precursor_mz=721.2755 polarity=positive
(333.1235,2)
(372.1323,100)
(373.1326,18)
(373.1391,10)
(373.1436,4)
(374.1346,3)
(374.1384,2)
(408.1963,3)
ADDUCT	[2M+Na]+
FORMULA	C20H19N3O3
PRECURSOR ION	C40H38N6NaO6+
FRAGMENTS	372.1323 C20H19N3NaO3+
SMILES	Cc1ncoc1C(=O)N(Cc1ccccc1)Cc1cccc(C(N)=O)c1
INSTRUMENT	Bruker timsTOF Pro 2
COLLISION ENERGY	40 eV
CCS	257.3
